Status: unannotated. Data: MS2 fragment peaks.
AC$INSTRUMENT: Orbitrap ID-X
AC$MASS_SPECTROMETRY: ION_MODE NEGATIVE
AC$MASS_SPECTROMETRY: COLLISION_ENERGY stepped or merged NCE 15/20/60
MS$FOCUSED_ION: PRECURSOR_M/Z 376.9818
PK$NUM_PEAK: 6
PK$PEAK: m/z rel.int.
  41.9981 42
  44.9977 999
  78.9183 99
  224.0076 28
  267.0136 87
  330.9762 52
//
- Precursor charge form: [M+HCOO]-
- Monoisotopic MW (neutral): 331.9830
- What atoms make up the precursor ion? C12H14BrN2O5S-
- Annotate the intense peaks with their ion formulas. 330.9762 C11H12BrN2O3S-; 267.0136 C11H12BrN2O-; 78.9183 Br-; 41.9981 CNO-
- What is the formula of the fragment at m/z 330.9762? C11H12BrN2O3S-
- What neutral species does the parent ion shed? CH2O2 (formic acid from the adduct) to 330.9762
- Any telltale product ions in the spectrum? 78.9183 = bromide, 41.9981 = cyanate
- Determine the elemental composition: C11H13BrN2O3S
- how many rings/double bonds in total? 6
- Key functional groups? amide, sulfonamide, benzene ring, aryl bromide
- Write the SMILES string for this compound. NC(=O)CN1C(c2ccc(Br)cc2)CCS1(=O)=O
